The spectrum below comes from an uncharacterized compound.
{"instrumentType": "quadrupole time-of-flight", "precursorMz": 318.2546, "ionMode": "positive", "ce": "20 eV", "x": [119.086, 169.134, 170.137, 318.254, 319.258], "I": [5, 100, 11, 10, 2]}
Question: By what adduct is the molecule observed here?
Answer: [M+H]+
Question: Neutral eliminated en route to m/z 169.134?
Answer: C10H15N
Question: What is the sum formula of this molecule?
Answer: C19H31N3O
Question: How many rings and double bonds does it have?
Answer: 6
Question: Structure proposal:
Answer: C1CN(CC(=O)NC)CCC1CN(C)Cc1ccc(C)cc1C
Question: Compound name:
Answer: 2-[4-({[(2,4-dimethylphenyl)methyl](methyl)amino}methyl)piperidin-1-yl]-N-methylacetamide
